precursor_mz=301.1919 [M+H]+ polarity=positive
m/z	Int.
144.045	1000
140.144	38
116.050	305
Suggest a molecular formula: C18H24N2O2. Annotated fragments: 144.045 C9H6NO+; 140.144 C9H18N+; 116.050 C8H6N+. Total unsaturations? 8. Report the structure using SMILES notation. O=C(NCC1(CCO)CCCCC1)c1ccc2cc[nH]c2c1. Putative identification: N-{[1-(2-hydroxyethyl)cyclohexyl]methyl}-1H-indole-6-carboxamide. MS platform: Bruker timsTOF Pro 2. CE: 40 eV.
